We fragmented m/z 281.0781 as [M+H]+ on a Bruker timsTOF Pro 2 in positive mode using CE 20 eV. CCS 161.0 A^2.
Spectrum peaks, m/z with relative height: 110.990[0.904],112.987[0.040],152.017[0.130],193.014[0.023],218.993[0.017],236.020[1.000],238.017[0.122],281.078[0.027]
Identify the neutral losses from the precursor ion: C2H7N (dimethylamine or ethylamine) to 236.020
Give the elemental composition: C13H16N2OS2
In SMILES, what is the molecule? CN(C)C(CNC(=O)c1cccs1)c1cccs1
